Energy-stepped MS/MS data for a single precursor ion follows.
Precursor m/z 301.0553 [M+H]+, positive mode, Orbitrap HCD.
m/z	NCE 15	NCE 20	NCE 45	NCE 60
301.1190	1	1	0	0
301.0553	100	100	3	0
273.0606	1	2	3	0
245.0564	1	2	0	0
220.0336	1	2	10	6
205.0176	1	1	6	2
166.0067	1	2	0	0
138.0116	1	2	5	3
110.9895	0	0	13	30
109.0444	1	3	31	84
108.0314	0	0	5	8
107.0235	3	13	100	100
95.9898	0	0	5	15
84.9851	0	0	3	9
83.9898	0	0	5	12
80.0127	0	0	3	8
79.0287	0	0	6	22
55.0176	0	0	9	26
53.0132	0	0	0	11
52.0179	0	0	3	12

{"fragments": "109.0444 C7H6F+", "formula": "C14H9FN4OS", "smiles": "Fc1ccc(Cc2nnc3sc(-c4ccco4)nn23)cc1"}
